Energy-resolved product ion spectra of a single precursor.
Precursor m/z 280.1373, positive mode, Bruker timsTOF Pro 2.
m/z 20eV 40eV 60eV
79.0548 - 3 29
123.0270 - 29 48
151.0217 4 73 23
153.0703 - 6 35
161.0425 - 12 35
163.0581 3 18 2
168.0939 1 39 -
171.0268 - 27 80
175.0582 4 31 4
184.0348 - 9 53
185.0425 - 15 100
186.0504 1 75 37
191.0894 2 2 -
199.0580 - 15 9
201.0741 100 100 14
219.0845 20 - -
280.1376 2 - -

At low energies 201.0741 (C13H13S+) dominates the spectrum; 185.0425 (C12H9S+) does so at high energies.
ADDUCT: [M+H]+
FRAGMENTS: 219.0845 C13H15OS+; 201.0741 C13H13S+; 199.0580 C13H11S+; 186.0504 C12H10S+; 185.0425 C12H9S+; 184.0348 C12H8S+; 175.0582 C11H11S+; 171.0268 C11H7S+
FORMULA: C15H21NO2S
SMILES: Cc1ccc(SC2CCCC2)c(C(=O)NCCO)c1
NAME: 2-(cyclopentylsulfanyl)-N-(2-hydroxyethyl)-5-methylbenzamide
